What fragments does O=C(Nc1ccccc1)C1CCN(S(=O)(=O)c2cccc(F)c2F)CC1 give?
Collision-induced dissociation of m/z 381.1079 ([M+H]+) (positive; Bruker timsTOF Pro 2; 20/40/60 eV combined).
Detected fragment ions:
260.056 100 C11H12F2NO2S+
176.982 36 C6H3F2O2S+
113.020 29 C6H3F2+
288.051 24 C12H12F2NO3S+
206.009 16 C7H6F2NO2S+
141.026 11
82.066 9 C5H8N+
94.066 7 C6H8N+
83.074 4 C5H9N+
381.109 4 C18H19F2N2O3S+
